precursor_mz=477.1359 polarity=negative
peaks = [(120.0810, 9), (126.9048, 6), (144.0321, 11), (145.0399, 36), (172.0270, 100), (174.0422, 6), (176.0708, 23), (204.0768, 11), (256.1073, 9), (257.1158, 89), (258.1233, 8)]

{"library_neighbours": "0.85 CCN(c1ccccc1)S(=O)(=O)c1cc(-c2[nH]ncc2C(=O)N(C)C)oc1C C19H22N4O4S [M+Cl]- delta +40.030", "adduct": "[M+Cl]-", "candidate_formulas": "C22H29ClF2N2OS (+1.8 ppm), C14H22N10O7 (-1.8 ppm), C22H26N4O4S (-2.2 ppm), C23H32Cl2O4 (-2.9 ppm); 110 CHNOPSFCl formulas within 5 ppm", "formula": "C22H26N4O4S", "smiles": "Cc1ccc(N(C)S(=O)(=O)c2cc(-c3[nH]ncc3C(=O)N3CCCCC3)oc2C)cc1", "name": "N,2-DIMETHYL-N-(4-METHYLPHENYL)-5-[4-(PIPERIDINE-1-CARBONYL)-1H-PYRAZOL-5-YL]FURAN-3-SULFONAMIDE", "instrument": "Orbitrap ID-X", "collision_energy": "60% (normalized)"}
